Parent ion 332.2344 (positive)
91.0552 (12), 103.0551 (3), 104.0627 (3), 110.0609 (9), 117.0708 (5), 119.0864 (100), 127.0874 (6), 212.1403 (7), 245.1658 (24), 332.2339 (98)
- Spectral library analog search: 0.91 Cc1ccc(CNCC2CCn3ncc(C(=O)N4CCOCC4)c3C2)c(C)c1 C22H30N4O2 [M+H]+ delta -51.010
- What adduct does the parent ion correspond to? [M+H]+
- Which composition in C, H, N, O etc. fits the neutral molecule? C19H29N3O2
- Report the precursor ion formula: C19H30N3O2+
- Losses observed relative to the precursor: C4H9NO (morpholine) to 245.1658
- What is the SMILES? Cc1cccc(CNC2CC(=O)N(CCN3CCOCC3)C2)c1C
- Which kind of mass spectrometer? Bruker timsTOF Pro 2
- Collision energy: 20/40/60 eV combined
- Collision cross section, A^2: 179.5
